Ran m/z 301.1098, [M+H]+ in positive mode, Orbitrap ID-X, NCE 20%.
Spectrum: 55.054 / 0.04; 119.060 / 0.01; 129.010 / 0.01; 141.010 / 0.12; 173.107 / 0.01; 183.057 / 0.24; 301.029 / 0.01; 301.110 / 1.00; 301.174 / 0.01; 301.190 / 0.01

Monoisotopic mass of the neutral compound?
300.1029
Can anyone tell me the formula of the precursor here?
C17H18ClN2O+
What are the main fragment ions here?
183.057 C10H12ClO+; 141.010 C7H6ClO+; 55.054 C4H7+
The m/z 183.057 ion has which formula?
C10H12ClO+
Which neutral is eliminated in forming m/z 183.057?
C7H6N2
What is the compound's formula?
C17H17ClN2O
Count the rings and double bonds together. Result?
10
Contained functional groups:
benzene ring, imidazole, aryl chloride
What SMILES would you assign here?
c1ccc2c(c1)ncn2CCCCOc1ccc(Cl)cc1
